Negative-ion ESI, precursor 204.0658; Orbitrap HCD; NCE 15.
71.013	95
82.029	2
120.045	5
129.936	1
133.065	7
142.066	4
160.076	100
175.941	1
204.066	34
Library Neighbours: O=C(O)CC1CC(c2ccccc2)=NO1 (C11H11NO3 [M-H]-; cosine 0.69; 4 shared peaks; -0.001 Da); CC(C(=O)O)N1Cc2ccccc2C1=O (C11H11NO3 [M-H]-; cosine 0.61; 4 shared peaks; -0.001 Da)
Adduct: [M-H]-
Candidate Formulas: C6H12ClN5O (+0.2 ppm), C5H12N5O2P (+1.0 ppm), C6H11F4NO2 (+2.4 ppm), C11H11NO3 (-4.0 ppm); 5 CHNOPSFCl formulas within 5 ppm
Formula: C11H11NO3
Smiles: C1CN(C(=O)c2ccccc2)C1C(=O)O
